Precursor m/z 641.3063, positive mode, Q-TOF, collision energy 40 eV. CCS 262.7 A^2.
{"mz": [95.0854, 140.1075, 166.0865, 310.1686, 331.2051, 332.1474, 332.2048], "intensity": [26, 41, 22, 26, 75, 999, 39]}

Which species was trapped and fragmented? [2M+Na]+. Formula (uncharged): C17H19N5O. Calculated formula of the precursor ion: C34H38N10NaO2+. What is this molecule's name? 5-methyl-1-phenyl-N-(1-propyl-1H-pyrazol-4-yl)-1H-pyrazole-3-carboxamide. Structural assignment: CCCn1cc(NC(=O)c2cc(C)n(-c3ccccc3)n2)cn1.
